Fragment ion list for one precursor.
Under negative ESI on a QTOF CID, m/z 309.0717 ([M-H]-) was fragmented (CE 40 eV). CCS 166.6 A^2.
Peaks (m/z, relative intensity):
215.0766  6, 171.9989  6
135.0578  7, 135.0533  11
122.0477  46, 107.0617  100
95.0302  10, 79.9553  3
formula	C14H15FN2O3S
smiles	Cc1ccc(OC)c(NS(=O)(=O)Cc2cccc(F)c2)n1
